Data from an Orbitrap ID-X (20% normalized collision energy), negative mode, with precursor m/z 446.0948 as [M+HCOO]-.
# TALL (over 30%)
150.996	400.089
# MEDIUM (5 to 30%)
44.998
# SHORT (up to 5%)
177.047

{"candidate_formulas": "C20H20ClN3O2S (+0.3 ppm), C13H20FNO12 (-0.9 ppm), C12H15F4N5O6 (+1.9 ppm), C19H9F2N9 (+4.2 ppm), C21H21ClNO3P (+4.6 ppm); 97 CHNOPSFCl formulas within 5 ppm", "formula": "C20H20ClN3O2S", "precursor_ion": "C21H21ClN3O4S-", "fragments": "400.089 C20H19ClN3O2S-; 150.996 C8H4ClO-", "neutral_losses": "CH2O2 (formic acid from the adduct) to 400.089", "smiles": "O=C(NCCn1cnc2ccsc2c1=O)C1(c2ccc(Cl)cc2)CCCC1"}
